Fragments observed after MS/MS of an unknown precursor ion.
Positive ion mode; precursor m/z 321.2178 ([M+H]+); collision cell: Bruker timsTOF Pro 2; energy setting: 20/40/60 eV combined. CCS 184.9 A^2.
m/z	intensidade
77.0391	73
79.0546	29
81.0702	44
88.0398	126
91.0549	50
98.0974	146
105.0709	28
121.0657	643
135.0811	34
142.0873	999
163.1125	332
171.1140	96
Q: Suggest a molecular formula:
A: C18H28N2O3
Q: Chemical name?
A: 3-(hydroxymethyl)-N-[(2-methyl-4-propoxyphenyl)methyl]piperidine-1-carboxamide
Q: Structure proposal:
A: CCCOc1ccc(CNC(=O)N2CCCC(CO)C2)c(C)c1
